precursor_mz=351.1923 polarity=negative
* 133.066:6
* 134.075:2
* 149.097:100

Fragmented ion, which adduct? [M+HCOO]-. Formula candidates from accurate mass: C17H26N2O3 (-0.8 ppm), C11H27N6O2P (+2.6 ppm), C10H26N8OS (-3.0 ppm), C15H31O4P (-6.2 ppm), C17H26F4 (-9.7 ppm); 15 CHNOPSFCl formulas within 10 ppm. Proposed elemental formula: C17H26N2O3. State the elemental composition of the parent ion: C18H27N2O5-. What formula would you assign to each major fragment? 149.097 C10H13O-; 133.066 C9H9O-. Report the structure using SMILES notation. CC(C)(C)c1ccc(OCCNC(=O)C2CC(O)CN2)cc1. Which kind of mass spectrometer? Bruker timsTOF Pro 2. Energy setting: 60 eV. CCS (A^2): 195.1.
